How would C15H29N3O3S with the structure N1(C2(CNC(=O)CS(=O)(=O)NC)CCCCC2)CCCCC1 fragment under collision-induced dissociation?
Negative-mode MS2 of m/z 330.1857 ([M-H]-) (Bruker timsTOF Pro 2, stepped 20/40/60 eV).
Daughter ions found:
Intense [>30%] | 108.013 [C2H6NO2S-] / 330.187 [C15H28N3O3S-]
Moderate [5-30%] | 92.990 [CH3NO2S-] / 78.986 [CH3O2S-]
CCS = 179.0
